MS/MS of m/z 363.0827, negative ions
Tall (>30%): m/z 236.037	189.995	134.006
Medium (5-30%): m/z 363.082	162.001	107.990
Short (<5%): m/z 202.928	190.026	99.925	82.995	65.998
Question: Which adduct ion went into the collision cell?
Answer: [M-H]-
Question: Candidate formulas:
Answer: C19H21ClO3S (0.0 ppm), C12H27Cl2N2O2PS (-2.2 ppm), C13H16F3N4O3P (-3.4 ppm), C17H20N2O3S2 (-4.3 ppm); 67 CHNOPSFCl formulas within 5 ppm
Question: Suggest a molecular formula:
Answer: C17H20N2O3S2
Question: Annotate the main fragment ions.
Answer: 189.995 C9H4NO2S-; 162.001 C8H4NOS-; 134.006 C7H4NS-
Question: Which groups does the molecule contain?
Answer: ester; furan; thiophene
Question: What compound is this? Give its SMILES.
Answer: CCOC(=O)c1c(-c2ccco2)csc1NC(=S)NC1CCCC1
Question: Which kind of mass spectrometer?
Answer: Orbitrap ID-X
Question: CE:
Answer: NCE 15/20/60 merged
